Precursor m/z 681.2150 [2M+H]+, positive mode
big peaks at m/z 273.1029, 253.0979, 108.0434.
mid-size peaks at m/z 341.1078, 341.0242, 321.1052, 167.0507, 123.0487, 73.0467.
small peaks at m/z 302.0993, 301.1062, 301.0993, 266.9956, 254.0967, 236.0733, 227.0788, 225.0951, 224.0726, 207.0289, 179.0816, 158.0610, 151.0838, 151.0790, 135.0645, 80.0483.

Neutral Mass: 340.1035
Formula: C16H15F3N2O3
Smiles: CC(Oc1ccccc1C(F)(F)F)C(=O)NCc1ccnc(O)c1
Name: N-[(2-hydroxypyridin-4-yl)methyl]-2-[2-(trifluoromethyl)phenoxy]propanamide
Instrument: Bruker timsTOF Pro 2
Collision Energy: 60 eV
Ccs: 235.1
